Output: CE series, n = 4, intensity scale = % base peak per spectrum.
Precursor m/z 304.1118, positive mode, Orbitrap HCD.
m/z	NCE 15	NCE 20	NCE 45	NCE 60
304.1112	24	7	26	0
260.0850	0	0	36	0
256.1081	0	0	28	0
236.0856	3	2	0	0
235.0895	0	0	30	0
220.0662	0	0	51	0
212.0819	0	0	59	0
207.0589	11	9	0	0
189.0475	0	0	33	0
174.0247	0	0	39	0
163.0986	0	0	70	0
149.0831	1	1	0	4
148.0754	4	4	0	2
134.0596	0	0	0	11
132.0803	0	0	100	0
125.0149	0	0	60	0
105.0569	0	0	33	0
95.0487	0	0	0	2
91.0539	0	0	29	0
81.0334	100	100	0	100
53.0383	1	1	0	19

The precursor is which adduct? [M+H]+. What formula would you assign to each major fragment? 260.0850 C13H14N3OS+, 220.0662 C11H12N2OS+, 207.0589 C10H11N2OS+, 189.0475 C10H9N2S+, 174.0247 C9H6N2S+, 134.0596 C8H8NO+, 132.0803 C9H10N+, 105.0569 C7H7N+. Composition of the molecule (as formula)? C15H17N3O2S. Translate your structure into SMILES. COc1ccc(C(C)=NNC(=S)NCc2ccco2)cc1.
